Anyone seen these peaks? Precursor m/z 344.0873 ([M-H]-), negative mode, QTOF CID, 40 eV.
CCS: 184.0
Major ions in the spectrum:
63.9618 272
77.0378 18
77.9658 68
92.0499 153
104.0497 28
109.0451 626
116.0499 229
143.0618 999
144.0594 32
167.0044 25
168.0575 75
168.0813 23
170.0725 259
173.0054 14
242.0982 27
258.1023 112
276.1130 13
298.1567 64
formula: C17H16FN3O2S
smiles: O=S(=O)(Cc1ccccc1F)NCc1ccccc1-n1ccnc1
name: 1-(2-fluorophenyl)-N-{[2-(1H-imidazol-1-yl)phenyl]methyl}methanesulfonamide
